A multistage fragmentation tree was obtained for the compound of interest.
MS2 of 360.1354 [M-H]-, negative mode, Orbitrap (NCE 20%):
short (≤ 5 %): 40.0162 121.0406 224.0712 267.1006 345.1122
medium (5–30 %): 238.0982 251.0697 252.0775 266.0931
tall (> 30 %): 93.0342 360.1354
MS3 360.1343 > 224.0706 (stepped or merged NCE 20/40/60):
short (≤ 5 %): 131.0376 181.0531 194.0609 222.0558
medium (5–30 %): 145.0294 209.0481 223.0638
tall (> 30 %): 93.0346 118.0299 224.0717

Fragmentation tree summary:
C21H18N3O3- -(C7H8N2O)-> C14H10NO2-
Formula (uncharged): C21H19N3O3
Give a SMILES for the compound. COc1ccc(C=NNC(=O)c2cccnc2)cc1COc1ccccc1
